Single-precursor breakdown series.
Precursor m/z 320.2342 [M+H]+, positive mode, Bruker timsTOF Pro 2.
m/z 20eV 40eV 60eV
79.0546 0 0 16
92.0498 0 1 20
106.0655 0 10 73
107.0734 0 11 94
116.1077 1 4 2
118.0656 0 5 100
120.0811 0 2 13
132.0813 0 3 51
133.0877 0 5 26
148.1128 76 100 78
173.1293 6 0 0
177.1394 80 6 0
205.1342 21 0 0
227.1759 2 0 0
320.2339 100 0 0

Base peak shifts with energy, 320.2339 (C18H30N3O2+) first, then 118.0656 (C8H8N+) at the top of the ramp.
Determine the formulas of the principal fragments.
205.1342 C12H17N2O+; 177.1394 C11H17N2+; 148.1128 C10H14N+; 133.0877 C9H11N+; 132.0813 C9H10N+; 120.0811 C8H10N+; 118.0656 C8H8N+; 107.0734 C7H9N+
Which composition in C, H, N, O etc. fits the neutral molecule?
C18H29N3O2
Structure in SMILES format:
Cc1cccnc1C(NCC(=O)N1CC(C)OC(C)C1)C(C)C
What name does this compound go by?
1-(2,6-dimethylmorpholin-4-yl)-2-{[2-methyl-1-(3-methylpyridin-2-yl)propyl]amino}ethan-1-one
